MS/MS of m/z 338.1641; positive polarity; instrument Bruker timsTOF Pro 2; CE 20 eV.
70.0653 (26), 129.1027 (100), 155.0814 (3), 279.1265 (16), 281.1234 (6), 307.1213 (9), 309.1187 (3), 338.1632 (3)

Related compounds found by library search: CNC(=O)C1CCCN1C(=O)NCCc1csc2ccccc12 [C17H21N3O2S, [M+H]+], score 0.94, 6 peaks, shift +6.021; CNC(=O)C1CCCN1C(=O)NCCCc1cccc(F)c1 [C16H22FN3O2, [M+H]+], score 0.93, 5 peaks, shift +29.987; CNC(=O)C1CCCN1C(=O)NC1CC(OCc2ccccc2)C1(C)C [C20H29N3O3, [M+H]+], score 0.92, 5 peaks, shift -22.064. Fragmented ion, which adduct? [M+H]+. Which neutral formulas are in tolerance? C23H19N3 (-3.2 ppm), C17H24ClN3O2 (+3.3 ppm), C12H22ClF2N7 (-7.4 ppm); 37 CHNOPSFCl formulas within 10 ppm. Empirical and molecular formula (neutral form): C17H24ClN3O2. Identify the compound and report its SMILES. CNC(=O)C1CCCN1C(=O)NCC(C)(C)c1cccc(Cl)c1.
